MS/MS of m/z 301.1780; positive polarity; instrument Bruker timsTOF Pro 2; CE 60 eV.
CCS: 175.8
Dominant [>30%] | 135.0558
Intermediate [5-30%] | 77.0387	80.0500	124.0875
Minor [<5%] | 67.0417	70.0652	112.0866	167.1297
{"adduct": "[M+H]+", "formula": "C15H20N6O", "smiles": "CC(C)c1nnc2n1CCN(C(=O)c1n[nH]c3c1CCC3)C2"}
